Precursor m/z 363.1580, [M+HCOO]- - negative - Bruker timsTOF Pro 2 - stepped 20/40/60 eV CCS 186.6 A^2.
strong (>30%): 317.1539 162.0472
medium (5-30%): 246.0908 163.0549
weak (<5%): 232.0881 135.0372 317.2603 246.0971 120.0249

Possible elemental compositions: C15H27FN2S2 (-0.5 ppm), C15H19FN6O (-2.0 ppm), C11H23N6O3P (+9.0 ppm); 34 CHNOPSFCl formulas within 10 ppm. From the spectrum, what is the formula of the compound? C15H19FN6O. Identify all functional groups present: amide, aniline nitrogen, benzene ring, aryl fluoride. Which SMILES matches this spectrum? CC(C)n1nnnc1-c1ccc(NCC(=O)NC2CC2)cc1F.
